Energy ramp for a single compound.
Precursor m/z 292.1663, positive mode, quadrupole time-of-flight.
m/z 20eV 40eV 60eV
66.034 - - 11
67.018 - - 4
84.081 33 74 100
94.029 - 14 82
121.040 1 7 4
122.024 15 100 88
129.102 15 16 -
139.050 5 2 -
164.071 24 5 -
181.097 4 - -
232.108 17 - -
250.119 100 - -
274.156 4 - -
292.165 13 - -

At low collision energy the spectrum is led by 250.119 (C12H16N3O3+); at high energy, 84.081 (C5H10N+) takes over.
1. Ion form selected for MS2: [M+H]+
2. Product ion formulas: 250.119 C12H16N3O3+; 232.108 C12H14N3O2+; 164.071 C9H10NO2+; 129.102 C6H13N2O+; 122.024 C6H4NO2+; 94.029 C5H4NO+; 84.081 C5H10N+; 66.034 C4H4N+
3. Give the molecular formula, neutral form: C15H21N3O3
4. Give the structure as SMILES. CC(C)Oc1ncccc1C(=O)NC1CCCCNC1=O
